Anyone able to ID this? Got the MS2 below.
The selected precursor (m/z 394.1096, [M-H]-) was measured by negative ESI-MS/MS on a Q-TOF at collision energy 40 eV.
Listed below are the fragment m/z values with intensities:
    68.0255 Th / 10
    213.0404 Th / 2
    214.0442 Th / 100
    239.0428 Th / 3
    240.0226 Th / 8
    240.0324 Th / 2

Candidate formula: C18H17N7O2S. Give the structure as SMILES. O=C(Nc1c(-c2cccs2)nc2ccccn12)NC1COCC1n1ccnn1.
